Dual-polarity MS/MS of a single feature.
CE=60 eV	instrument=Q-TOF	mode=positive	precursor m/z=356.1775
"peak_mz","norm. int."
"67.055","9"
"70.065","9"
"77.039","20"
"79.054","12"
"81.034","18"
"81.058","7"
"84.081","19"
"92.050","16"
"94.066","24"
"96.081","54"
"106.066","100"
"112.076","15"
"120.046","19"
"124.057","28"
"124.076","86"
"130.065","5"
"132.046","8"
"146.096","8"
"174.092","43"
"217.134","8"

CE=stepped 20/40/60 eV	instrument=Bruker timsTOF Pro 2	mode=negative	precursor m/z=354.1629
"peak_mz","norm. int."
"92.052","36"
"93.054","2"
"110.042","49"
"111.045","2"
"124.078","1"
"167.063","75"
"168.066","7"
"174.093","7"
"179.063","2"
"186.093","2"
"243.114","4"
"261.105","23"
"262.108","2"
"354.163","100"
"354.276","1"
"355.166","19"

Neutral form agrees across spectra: 355.1702 from 356.1775 as [M+H]+, 355.1702 from 354.1629 as [M-H]-.
formula	C20H22FN3O2
fragments	from the [M-H]- precursor, 261.105 C14H14FN2O2-, 243.114 C14H15N2O2-, 167.063 C8H8FN2O-, 110.042 C6H5FN-
smiles	O=C(CN1CCC(C(=O)Nc2ccccc2)CC1)Nc1ccc(F)cc1
name	1-{[(4-fluorophenyl)carbamoyl]methyl}-N-phenylpiperidine-4-carboxamide
